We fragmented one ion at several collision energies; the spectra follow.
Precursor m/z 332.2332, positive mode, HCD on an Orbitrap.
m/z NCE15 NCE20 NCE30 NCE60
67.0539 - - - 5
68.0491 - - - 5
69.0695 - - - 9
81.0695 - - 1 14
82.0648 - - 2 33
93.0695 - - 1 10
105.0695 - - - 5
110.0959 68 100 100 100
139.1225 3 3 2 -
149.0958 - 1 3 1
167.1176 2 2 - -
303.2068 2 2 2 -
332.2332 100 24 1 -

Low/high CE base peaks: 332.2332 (C19H30N3O2+) / 110.0959 (C7H12N+).
{"adduct": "[M+H]+", "fragments": "110.0959 C7H12N+, 93.0695 C7H9+, 82.0648 C5H8N+, 81.0695 C6H9+", "formula": "C19H29N3O2", "smiles": "CCOCc1ccc(CNC(=O)CNC2CCNC23CCC3)cc1"}
